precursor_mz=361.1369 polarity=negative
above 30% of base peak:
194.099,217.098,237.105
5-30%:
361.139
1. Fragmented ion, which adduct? [M-H]-
2. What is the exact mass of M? 362.1442
3. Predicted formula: C19H20F2N2O3
4. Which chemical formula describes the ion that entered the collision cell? C19H19F2N2O3-
5. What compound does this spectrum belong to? N-[(3-fluoro-4-hydroxyphenyl)methyl]-2-(2-fluorophenyl)-2-(morpholin-4-yl)acetamide
6. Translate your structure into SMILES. O=C(NCc1ccc(O)c(F)c1)C(c1ccccc1F)N1CCOCC1
7. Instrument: Bruker timsTOF Pro 2
8. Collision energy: 20 eV
9. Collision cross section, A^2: 189.0
